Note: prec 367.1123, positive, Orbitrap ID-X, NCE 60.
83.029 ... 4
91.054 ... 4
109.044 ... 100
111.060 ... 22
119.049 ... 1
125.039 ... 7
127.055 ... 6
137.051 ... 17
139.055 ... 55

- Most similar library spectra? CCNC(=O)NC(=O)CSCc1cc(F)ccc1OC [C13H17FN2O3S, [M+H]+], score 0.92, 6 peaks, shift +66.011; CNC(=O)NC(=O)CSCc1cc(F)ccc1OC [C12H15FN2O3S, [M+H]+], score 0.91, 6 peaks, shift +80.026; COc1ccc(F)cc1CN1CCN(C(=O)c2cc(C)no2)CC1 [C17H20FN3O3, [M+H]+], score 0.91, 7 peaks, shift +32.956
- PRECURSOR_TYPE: [M+H]+
- Formulas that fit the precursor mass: C17H19FN2O4S (+0.2 ppm), C11H19ClN6O6 (-1.2 ppm), C13H18N8OS2 (+1.4 ppm), C12H22F4N2O2S2 (-2.3 ppm), C10H16F2N8O3S (+4.4 ppm); 67 CHNOPSFCl formulas within 5 ppm
- What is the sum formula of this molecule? C17H19FN2O4S
- Which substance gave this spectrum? 1-[(3-FLUORO-4-METHOXYPHENYL)METHYL]-3-(PYRROLIDINE-1-SULFONYL)-1,2-DIHYDROPYRIDIN-2-ONE
- Tentative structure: COc1ccc(Cn2cccc(S(=O)(=O)N3CCCC3)c2=O)cc1F
